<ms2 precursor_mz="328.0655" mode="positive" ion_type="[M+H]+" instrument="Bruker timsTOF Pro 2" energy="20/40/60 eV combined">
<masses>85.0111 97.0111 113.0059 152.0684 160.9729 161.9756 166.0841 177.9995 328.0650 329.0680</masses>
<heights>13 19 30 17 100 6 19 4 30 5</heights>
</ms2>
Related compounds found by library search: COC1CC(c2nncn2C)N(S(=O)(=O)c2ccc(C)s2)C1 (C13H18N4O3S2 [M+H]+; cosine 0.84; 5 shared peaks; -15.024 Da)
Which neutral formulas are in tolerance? C11H19Cl2N3O2S (+2.2 ppm), C12H16F3NO2S2 (+2.3 ppm), C7H9ClF3N9O (+3.5 ppm), C9H10ClN9O3 (-3.9 ppm), C10H15F6NS2 (+9.8 ppm); 79 CHNOPSFCl formulas within 10 ppm
Suggest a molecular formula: C12H16F3NO2S2
functional_groups: sulfonamide, piperidine, thiophene, trifluoromethyl
Identify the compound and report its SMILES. Cc1csc(S(=O)(=O)N2CC(C(F)(F)F)CCC2C)c1
